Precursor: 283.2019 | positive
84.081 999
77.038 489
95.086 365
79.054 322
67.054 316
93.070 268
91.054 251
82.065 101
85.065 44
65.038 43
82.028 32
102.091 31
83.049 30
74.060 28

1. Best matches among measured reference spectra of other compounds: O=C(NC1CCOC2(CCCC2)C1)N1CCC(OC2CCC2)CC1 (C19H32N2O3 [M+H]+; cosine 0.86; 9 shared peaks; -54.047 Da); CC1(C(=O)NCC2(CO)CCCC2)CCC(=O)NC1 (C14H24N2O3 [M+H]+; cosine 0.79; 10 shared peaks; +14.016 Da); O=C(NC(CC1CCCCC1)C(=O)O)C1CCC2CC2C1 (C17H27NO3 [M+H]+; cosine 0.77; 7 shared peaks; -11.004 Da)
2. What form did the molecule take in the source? [M+H]+
3. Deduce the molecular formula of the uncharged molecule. C15H26N2O3
4. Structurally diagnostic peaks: 84.081 = tetrahydropyridinium (piperidine type)
5. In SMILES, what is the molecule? O=C(NC1CCOC2(CCCC2)C1)N1CCCC(O)C1
6. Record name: 3-hydroxy-N-{6-oxaspiro[4.5]decan-9-yl}piperidine-1-carboxamide
7. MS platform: Bruker timsTOF Pro 2
8. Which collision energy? 60 eV
9. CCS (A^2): 164.8
